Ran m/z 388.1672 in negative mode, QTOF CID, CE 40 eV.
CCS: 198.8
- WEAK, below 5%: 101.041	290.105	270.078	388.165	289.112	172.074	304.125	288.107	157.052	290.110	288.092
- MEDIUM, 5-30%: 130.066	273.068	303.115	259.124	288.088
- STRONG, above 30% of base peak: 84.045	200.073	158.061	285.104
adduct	[M-H]-
neutral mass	389.1739
formula	C23H23N3O3
rdbe	14
groups	amide, lactam, benzene ring, pyridine
smiles	Cn1cc(C(=O)NC(CN2CCCC2=O)c2ccccc2)c2ccccc2c1=O
name	2-methyl-1-oxo-N-[2-(2-oxopyrrolidin-1-yl)-1-phenylethyl]-1,2-dihydroisoquinoline-4-carboxamide
